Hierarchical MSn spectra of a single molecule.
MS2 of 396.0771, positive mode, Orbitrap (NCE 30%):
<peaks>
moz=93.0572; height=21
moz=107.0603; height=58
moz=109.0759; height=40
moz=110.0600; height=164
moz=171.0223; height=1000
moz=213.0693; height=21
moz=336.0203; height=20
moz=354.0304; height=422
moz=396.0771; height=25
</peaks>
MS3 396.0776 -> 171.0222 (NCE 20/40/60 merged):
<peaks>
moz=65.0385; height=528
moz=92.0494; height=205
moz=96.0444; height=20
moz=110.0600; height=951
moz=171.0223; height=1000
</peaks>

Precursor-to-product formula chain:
C17H19ClN3O4S+ -(C11H12ClNO2)-> C6H7N2O2S+
Question: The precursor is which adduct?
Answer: [M+H]+
Question: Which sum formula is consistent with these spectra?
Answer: C17H18ClN3O4S
Question: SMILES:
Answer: CC(C)N(Cc1ccccn1)S(=O)(=O)c1cc2c(cc1Cl)NC(=O)CO2
